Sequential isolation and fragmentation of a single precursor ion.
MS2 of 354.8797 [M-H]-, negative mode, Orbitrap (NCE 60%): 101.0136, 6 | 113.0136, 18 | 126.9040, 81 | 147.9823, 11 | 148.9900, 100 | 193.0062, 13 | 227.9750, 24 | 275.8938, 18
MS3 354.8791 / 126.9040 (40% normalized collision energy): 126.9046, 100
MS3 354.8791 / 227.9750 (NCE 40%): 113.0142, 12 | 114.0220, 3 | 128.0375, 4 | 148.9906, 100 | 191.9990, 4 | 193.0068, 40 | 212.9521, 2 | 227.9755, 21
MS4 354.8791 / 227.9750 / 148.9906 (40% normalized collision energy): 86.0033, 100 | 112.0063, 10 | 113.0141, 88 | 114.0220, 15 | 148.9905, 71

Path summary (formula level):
C8H5ClIN2O2S-, minus C8H5ClN2O2S gives I-
C8H5ClIN2O2S-, minus I gives C8H5ClN2O2S-, minus CH3O2S gives C7H2ClN2-
formula	C8H6ClIN2O2S
smiles	Ic1cc2nc(S(C)(=O)=O)[nH]c2cc1Cl
